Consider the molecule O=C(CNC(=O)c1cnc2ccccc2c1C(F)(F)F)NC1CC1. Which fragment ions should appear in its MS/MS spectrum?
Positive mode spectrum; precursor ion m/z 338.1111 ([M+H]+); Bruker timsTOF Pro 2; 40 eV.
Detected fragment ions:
253.059; 0.37 / 233.052; 0.04 / 226.048; 0.16 / 224.032; 1.00 / 205.058; 0.04 / 198.053; 0.05 / 196.037; 0.60 / 178.047; 0.04 / 176.050; 0.07 / 176.031; 0.04
Collision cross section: 175.9
